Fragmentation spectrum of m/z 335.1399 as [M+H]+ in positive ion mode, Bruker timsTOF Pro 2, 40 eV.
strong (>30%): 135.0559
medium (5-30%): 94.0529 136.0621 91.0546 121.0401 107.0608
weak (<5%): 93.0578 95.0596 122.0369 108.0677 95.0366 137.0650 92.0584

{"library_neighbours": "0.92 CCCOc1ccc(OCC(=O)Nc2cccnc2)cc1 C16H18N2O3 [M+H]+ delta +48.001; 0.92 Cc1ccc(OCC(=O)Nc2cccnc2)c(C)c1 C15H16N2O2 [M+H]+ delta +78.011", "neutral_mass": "334.1317", "candidate_formulas": "C15H21F3N2OS (-0.1 ppm), C20H18N2O3 (+2.6 ppm), C13H23FN4OS2 (+8.7 ppm); 66 CHNOPSFCl formulas within 10 ppm", "formula": "C20H18N2O3", "fragments": "135.0559 C7H7N2O+, 121.0401 C6H5N2O+, 107.0608 C6H7N2+, 94.0529 C5H6N2+, 91.0546 C7H7+", "diagnostic_ions": "91.0546 = benzyl/tropylium", "smiles": "O=C(COc1ccc(OCc2ccccc2)cc1)Nc1cccnc1"}
